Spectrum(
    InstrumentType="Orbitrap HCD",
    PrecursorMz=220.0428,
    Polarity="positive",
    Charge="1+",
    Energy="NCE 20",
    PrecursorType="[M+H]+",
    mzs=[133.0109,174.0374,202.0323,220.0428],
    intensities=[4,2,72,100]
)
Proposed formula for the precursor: C11H10NO2S+. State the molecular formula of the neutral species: C11H9NO2S. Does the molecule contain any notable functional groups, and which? carboxylic acid, benzene ring, thiazole. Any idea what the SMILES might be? Cc1nc(-c2ccccc2)c(C(=O)O)s1.
